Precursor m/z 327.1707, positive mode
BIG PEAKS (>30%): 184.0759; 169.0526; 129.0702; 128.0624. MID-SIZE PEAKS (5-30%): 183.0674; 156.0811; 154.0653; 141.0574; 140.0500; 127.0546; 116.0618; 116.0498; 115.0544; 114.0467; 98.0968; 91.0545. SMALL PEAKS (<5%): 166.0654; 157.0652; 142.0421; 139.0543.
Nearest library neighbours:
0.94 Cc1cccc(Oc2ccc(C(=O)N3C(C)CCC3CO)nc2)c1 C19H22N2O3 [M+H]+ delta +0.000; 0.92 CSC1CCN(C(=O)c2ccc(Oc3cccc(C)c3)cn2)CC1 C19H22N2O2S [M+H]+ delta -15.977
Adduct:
[M+H]+
Deduce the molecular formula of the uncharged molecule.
C19H22N2O3
Can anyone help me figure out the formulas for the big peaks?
184.0759 C12H10NO+; 169.0526 C11H7NO+; 141.0574 C10H7N+; 140.0500 C10H6N+; 98.0968 C6H12N+
Which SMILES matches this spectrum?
Cc1cccc(Oc2ccc(C(=O)N3CCCCC3CO)nc2)c1
MS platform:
Bruker timsTOF Pro 2
Energy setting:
60 eV
CCS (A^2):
184.1
